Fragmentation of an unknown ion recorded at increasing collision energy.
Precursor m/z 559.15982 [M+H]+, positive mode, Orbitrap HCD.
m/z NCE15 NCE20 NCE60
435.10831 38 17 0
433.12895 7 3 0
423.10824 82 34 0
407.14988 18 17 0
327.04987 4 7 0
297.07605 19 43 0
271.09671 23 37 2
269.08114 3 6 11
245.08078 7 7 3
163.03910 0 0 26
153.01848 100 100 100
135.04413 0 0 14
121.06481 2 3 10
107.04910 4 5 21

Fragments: 435.10831 C24H19O8+, 423.10824 C23H19O8+, 407.14988 C24H23O6+, 297.07605 C17H13O5+, 271.09671 C16H15O4+, 269.08114 C16H13O4+, 163.03910 C9H7O3+, 153.01848 C7H5O4+
Formula: C31H26O10
Class: Phenylpropanoids and polyketides > Isoflavonoids > Pyranoisoflavonoids
Smiles: c1(C2Oc3cc(O)cc(O)c3C(=O)C2c2c(O)cc3c(c2O)CC(O)C(c2ccc(O)cc2)O3)ccc(OC)cc1
